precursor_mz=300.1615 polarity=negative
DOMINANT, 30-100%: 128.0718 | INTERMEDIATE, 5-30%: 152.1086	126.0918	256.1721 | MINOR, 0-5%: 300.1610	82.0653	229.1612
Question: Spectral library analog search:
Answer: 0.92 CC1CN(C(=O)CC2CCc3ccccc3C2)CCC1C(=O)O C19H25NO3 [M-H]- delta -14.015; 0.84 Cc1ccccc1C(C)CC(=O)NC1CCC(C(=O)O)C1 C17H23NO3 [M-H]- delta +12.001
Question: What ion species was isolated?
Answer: [M-H]-
Question: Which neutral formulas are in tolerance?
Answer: C13H26F3NOS (+0.2 ppm), C18H23NO3 (+3.3 ppm), C12H25F2NO5 (-4.3 ppm), C16H20FN5 (-5.0 ppm); 17 CHNOPSFCl formulas within 10 ppm
Question: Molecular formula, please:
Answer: C18H23NO3
Question: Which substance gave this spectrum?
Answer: 1-[2-(1,2,3,4-tetrahydronaphthalen-2-yl)acetyl]piperidine-4-carboxylic acid
Question: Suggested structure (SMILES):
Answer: O=C(O)C1CCN(C(=O)CC2CCc3ccccc3C2)CC1
Question: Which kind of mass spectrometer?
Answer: Bruker timsTOF Pro 2
Question: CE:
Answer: 40 eV
